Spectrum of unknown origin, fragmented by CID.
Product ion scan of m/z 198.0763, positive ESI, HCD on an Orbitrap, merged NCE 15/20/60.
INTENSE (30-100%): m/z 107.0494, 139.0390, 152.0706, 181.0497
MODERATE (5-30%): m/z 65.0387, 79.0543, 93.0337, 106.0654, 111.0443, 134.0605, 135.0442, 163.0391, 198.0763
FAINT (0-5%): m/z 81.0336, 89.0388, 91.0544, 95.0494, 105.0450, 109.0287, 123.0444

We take [M+H]+, so the intact neutral weighs 198.0763 - 1.0073 = 197.0690 Da.
A 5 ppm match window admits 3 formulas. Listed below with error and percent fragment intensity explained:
C9H11NO4 +1.1 ppm, 97%
C7H13F2NOS +2.2 ppm, 25%
C6H12FNO5 -4.7 ppm, 0%
Second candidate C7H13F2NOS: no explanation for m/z 152.0706. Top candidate C9H11NO4: C8H10NO2+.
The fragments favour C9H11NO4 (+1.1 ppm; RDBE 5).
Proposed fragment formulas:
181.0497 C9H9O4+, loss of ammonia (H3N)
152.0706 C8H10NO2+, loss of formic acid (or H2O + CO) (CH2O2)
135.0442 C8H7O2+, loss of CH5NO2
111.0443 C6H7O2+, loss of C3H5NO2
107.0494 C7H7O+, loss of C2H5NO3; hydroxybenzyl
79.0543 C6H7+, loss of C3H5NO4
65.0387 C5H5+, loss of C4H7NO4
Substructures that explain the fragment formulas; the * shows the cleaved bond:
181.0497 *C(Cc1ccc(O)c(O)c1)C(=O)O
152.0706 *C(N)Cc1ccc(O)c(O)c1
135.0442 *C(*)Cc1ccc(O)c(O)c1
111.0443 *c1ccc(O)c(O)c1
Our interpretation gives Dl-dopa (C9H11NO4): NC(Cc1ccc(O)c(O)c1)C(=O)O
What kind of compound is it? Carboxylic acids and derivatives
